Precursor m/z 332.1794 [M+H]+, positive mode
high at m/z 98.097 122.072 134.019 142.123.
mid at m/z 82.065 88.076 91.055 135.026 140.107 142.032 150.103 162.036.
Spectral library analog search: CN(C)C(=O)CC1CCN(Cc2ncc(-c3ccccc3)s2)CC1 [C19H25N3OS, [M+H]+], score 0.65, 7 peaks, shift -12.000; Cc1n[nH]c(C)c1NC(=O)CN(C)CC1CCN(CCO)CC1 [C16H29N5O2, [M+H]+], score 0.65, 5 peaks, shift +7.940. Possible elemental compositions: C18H25N3OS (+0.9 ppm), C8H23F2N9OS (+2.1 ppm), C12H25ClF3N5 (-8.9 ppm); 35 CHNOPSFCl formulas within 10 ppm. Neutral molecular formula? C18H25N3OS. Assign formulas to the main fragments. 162.036 C9H8NS+; 142.123 C8H16NO+; 140.107 C8H14NO+; 98.097 C6H12N+; 82.065 C5H8N+. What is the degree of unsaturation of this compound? 8. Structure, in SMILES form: OCCN1CCC(CNCc2nc(-c3ccccc3)cs2)CC1. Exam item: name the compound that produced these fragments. 2-[4-({[(4-phenyl-1,3-thiazol-2-yl)methyl]amino}methyl)piperidin-1-yl]ethan-1-ol. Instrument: Bruker timsTOF Pro 2. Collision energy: 60 eV. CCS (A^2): 173.2.
